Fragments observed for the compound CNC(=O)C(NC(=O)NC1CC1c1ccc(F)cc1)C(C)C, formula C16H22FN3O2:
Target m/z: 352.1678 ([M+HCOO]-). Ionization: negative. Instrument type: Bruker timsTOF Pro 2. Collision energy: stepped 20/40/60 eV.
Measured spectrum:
tall (> 30 %): 112.027 [C4H4N2O2-]	155.083 [C7H11N2O2-]
medium (5–30 %): 129.103 [C6H13N2O-]	306.162 [C16H21FN3O2-]
Collision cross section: 187.6
